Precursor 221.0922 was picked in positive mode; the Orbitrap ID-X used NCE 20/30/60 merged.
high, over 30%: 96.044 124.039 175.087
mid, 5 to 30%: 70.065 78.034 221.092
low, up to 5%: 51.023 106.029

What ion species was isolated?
[M+H]+
NEUTRAL_LOSSES:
CH2O2 (formic acid (or H2O + CO)) to 175.087
Top-ranked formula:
C11H12N2O3
Proposed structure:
O=C(O)C1CCCN1C(=O)c1ccccn1
